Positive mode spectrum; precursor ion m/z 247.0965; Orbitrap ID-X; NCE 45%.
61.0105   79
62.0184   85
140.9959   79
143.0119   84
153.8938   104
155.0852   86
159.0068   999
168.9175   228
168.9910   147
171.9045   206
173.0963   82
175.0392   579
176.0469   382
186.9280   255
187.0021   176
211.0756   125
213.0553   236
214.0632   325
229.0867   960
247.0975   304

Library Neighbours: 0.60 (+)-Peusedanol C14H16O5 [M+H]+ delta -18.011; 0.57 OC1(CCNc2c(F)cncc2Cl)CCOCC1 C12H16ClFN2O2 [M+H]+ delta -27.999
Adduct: [M+H]+
Candidate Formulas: C14H14O4 (+0.1 ppm), C6H16ClFN4O3 (-1.1 ppm), C11H15FO5 (-4.6 ppm); 9 CHNOPSFCl formulas within 5 ppm
Formula: C14H14O4
Fragments: 229.0867 C14H13O3+; 214.0632 C13H10O3+; 213.0553 C13H9O3+; 176.0469 C10H8O3+; 175.0392 C10H7O3+
Neutral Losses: H2O (water) to 229.0867
Groups: alcohol; benzene ring
Smiles: c1c2c(cc3oc(=O)ccc13)OC(C)(C)C(O)C2
Name: Decursinol
